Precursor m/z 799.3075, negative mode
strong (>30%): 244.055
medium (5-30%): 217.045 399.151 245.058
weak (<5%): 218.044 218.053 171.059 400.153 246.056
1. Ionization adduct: [2M-H]-
2. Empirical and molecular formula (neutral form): C20H24N4O3S
3. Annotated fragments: 244.055 C12H10N3OS-; 217.045 C11H9N2OS-
4. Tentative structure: CC(CC1CCOC1)NC(=O)Nc1nc(-c2ccc3c(c2)CCC(=O)N3)cs1
5. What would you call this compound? 1-[4-(2-oxo-1,2,3,4-tetrahydroquinolin-6-yl)-1,3-thiazol-2-yl]-3-[1-(oxolan-3-yl)propan-2-yl]urea
6. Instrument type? Bruker timsTOF Pro 2
7. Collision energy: 60 eV
8. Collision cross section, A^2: 287.6
